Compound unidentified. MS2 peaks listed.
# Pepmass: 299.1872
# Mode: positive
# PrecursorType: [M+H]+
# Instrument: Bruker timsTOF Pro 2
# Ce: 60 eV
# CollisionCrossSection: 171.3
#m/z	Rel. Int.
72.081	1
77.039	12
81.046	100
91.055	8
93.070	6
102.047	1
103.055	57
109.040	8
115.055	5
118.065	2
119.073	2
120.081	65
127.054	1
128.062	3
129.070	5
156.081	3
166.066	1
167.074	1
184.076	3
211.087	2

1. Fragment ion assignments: 120.081 C8H10N+; 109.040 C5H5N2O+; 103.055 C8H7+; 81.046 C4H5N2+; 77.039 C6H5+
2. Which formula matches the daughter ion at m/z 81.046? C4H5N2+
3. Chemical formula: C17H22N4O
4. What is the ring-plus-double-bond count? 9
5. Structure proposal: O=C(Cc1ccn[nH]1)NCC(c1ccccc1)N1CCCC1
